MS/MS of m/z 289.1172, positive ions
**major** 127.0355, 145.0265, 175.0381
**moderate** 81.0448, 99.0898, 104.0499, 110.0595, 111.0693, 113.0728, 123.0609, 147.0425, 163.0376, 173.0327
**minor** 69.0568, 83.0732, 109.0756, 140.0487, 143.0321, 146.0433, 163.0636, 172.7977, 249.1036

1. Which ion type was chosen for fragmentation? [M+H]+
2. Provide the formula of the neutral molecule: C13H15F3N2O2
3. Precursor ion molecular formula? C13H16F3N2O2+
4. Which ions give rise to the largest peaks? 175.0381 C8H6F3O+; 163.0376 C7H6F3O+; 147.0425 C7H6F3+; 145.0265 C7H4F3+; 127.0355 C7H5F2+; 111.0693 C6H9NO+; 104.0499 C7H6N+; 81.0448 C4H5N2+
5. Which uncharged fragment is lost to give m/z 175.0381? C5H10N2O
6. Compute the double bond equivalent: 6
7. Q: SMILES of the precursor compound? NC1CCN(C(=O)COc2cccc(C(F)(F)F)c2)C1
8. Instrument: Bruker timsTOF Pro 2
9. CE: 40 eV
10. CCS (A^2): 165.5
